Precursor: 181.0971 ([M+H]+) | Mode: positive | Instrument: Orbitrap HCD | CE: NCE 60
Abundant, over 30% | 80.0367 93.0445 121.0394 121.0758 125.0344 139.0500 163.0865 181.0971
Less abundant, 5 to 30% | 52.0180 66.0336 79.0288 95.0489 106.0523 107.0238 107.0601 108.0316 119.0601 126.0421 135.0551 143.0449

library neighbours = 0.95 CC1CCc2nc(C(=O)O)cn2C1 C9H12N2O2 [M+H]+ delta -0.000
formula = C9H12N2O2
precursor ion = C9H13N2O2+
fragments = 163.0865 C9H11N2O+, 139.0500 C6H7N2O2+, 126.0421 C5H6N2O2+, 125.0344 C5H5N2O2+, 121.0758 C7H9N2+, 121.0394 C6H5N2O+, 93.0445 C5H5N2+, 80.0367 C4H4N2+
groups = carboxylic acid; imidazole
smiles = O=C(O)c1cn2c(n1)CCCC2C
